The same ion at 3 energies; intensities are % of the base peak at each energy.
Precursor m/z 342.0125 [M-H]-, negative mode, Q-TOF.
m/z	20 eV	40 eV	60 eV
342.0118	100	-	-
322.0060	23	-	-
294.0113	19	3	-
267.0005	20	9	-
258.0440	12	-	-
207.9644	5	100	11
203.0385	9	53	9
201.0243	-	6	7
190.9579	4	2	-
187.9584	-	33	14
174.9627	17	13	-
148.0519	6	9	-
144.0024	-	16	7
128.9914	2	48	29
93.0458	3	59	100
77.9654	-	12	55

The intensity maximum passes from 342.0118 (C13H10ClFN3O3S-) at low energy to 93.0458 (C5H5N2-) at high energy.
1. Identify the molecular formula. C13H11ClFN3O3S
2. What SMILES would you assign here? O=C(CNS(=O)(=O)c1cc(Cl)ccc1F)Nc1cccnc1
